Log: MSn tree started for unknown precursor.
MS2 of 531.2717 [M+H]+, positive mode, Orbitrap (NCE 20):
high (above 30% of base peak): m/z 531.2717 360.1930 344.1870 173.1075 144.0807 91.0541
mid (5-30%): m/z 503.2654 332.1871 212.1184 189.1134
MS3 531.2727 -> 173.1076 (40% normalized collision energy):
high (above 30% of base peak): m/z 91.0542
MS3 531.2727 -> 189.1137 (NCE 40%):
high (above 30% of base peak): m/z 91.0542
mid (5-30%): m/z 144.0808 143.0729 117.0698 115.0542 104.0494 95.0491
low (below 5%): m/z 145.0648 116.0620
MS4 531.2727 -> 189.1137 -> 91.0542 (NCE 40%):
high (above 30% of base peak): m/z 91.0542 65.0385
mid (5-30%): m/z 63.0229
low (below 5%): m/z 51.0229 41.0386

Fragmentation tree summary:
C30H31N10+ -(C20H18N6)-> C10H13N4+ -(C3H6N4)-> C7H7+
- Give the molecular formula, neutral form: C30H30N10
- Structure, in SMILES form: n1nc(CN(Cc2cn(Cc3ccccc3)nn2)Cc2cn(Cc3ccccc3)nn2)cn1Cc1ccccc1
